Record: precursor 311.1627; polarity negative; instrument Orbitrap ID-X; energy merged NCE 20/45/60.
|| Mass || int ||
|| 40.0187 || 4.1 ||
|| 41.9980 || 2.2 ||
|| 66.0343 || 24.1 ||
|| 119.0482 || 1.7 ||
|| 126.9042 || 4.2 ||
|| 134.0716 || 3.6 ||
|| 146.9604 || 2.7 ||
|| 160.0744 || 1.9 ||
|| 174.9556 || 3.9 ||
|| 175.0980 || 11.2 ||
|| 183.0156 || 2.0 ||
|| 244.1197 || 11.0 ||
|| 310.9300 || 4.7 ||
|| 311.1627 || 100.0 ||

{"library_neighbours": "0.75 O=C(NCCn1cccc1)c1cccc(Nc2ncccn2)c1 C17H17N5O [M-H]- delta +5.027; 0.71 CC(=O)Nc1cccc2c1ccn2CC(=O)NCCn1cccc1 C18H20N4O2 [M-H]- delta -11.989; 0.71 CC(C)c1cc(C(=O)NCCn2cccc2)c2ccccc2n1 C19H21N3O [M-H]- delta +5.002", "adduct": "[M-H]-", "candidate_formulas": "C16H20N6O (+0.4 ppm), C15H24F4O2 (-4.1 ppm), C11H20F4N6 (+4.5 ppm); 16 CHNOPSFCl formulas within 5 ppm", "formula": "C16H20N6O", "precursor_ion": "C16H19N6O-", "smiles": "Cc1nn(C)c(C)c1-c1cc(C(=O)NCCn2cccc2)[nH]n1"}
